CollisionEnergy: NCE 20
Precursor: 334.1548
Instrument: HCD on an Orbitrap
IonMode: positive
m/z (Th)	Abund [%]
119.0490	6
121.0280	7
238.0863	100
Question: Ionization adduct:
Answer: [M+H]+
Question: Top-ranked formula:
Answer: C20H19N3O2
Question: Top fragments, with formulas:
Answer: 238.0863 C15H12NO2+, 119.0490 C8H7O+
Question: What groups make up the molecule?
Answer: amide; benzene ring; pyrazole
Question: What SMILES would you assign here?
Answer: Cc1cccc(C(=O)Nc2ccc(C(=O)n3nc(C)cc3C)cc2)c1
